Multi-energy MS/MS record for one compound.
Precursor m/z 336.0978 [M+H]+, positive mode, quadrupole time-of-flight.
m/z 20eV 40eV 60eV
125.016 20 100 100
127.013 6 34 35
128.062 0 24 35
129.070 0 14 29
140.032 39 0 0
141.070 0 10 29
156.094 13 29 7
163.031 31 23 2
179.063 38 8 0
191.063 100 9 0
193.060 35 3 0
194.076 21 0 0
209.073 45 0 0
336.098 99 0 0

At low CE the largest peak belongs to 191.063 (C12H12Cl+); by high CE, 125.016 (C7H6Cl+) is largest.
{"formula": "C15H17ClF3NO2", "smiles": "O=C(CC(F)(F)F)NCC1(c2ccccc2Cl)CCOCC1"}
